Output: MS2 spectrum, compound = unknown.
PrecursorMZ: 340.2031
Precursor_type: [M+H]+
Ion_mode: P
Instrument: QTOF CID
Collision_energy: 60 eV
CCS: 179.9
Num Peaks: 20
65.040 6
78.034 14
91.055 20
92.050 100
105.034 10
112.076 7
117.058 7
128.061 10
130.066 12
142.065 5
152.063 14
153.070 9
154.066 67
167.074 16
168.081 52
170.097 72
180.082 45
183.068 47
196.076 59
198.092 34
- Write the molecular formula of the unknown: C20H25N3O2
- Please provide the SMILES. CN1CCOC2CN(Cc3cccc(OCc4ccccn4)c3)CC21
